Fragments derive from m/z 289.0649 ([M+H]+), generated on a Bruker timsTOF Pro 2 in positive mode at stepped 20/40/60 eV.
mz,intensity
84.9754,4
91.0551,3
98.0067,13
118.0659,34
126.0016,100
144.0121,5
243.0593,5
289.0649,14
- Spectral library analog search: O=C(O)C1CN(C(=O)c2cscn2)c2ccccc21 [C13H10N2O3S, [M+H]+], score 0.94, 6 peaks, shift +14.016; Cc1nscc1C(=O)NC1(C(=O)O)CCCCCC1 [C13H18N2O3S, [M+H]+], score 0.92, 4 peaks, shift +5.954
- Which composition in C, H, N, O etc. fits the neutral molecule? C14H12N2O3S
- Identify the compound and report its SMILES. Cc1nc(C(=O)N2CC(C(=O)O)c3ccccc32)cs1
